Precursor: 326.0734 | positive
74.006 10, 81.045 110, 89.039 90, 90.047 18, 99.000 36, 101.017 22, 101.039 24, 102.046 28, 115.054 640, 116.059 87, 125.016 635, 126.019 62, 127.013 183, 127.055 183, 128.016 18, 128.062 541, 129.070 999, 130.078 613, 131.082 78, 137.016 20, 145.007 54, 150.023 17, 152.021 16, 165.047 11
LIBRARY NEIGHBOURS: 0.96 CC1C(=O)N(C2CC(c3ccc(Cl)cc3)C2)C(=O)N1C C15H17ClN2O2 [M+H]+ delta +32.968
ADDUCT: [M+H]+
NEUTRAL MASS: 325.0652
FORMULA: C14H16ClN3O2S
FRAGMENTS: 129.070 C10H9+; 125.016 C7H6Cl+; 115.054 C9H7+
GROUPS: sulfonamide, benzene ring, pyrrolidine, imidazole, aryl chloride
SMILES: Cn1cnc(S(=O)(=O)N2CCCC2c2ccc(Cl)cc2)c1
INSTRUMENT: Bruker timsTOF Pro 2
COLLISION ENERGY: 60 eV
CCS: 166.5
